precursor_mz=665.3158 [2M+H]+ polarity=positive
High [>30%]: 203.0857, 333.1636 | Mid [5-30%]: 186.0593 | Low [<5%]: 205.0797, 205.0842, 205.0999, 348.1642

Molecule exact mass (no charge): 332.1558
What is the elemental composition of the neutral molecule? C18H24N2O2S
Major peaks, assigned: 205.0797 C11H13N2S+; 186.0593 C8H12NO2S+
Does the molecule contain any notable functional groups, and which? amide; thioether; benzene ring; piperidine
Proposed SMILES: NC(=O)C1CCCN(C(=O)CSC2CCCc3ccccc32)C1
MS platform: Bruker timsTOF Pro 2
CE: 20 eV
CCS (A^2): 242.4
